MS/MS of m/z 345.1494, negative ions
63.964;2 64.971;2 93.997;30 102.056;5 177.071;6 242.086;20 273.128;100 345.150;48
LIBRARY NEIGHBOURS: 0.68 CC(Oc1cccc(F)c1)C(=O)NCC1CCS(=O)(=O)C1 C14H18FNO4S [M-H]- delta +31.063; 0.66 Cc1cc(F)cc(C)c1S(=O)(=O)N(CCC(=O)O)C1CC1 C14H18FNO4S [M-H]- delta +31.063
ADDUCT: [M-H]-
CANDIDATE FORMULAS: C10H25Cl2FN8 (+1.0 ppm), C11H22F4N6S (+1.1 ppm), C15H26N2O5S (+1.3 ppm), C13H28F2N2O2S2 (+1.9 ppm); 65 CHNOPSFCl formulas within 10 ppm
FORMULA: C15H26N2O5S
GROUPS: carboxylic acid, amide, sulfonamide, piperidine
SMILES: CN(CCC(=O)O)S(=O)(=O)C1CCCN(C(=O)C2CCCC2)C1
INSTRUMENT: Bruker timsTOF Pro 2
COLLISION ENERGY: 20/40/60 eV combined
CCS: 176.2
